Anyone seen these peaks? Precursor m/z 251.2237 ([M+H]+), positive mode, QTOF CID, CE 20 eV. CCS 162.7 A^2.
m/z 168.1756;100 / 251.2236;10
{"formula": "C14H26N4", "groups": "tertiary amine", "smiles": "CCC1(CC)CCCN(Cc2ncnn2C)CC1"}
